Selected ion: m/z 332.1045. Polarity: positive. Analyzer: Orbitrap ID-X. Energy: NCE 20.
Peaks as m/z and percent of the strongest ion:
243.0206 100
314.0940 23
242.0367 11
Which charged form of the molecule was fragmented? [M+H]+. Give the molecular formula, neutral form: C18H18ClNO3. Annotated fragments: 314.0940 C18H17ClNO2+, 243.0206 C14H8ClO2+, 242.0367 C14H9ClNO+. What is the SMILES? O=C(c1ccc(Cl)cc1)c1ccccc1C(=O)NC(CC)CO.
